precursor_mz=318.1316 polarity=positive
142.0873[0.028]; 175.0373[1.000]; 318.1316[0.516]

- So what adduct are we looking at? [M+H]+
- Calc. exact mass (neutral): 317.1239
- Candidate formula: C15H18F3NO3
- Calc. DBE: 6
- Output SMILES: FC(F)(F)Oc1ccc(CN2CCOCC23CCOC3)cc1
- Instrument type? Bruker timsTOF Pro 2
- Energy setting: 20 eV
- Collision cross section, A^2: 169.1
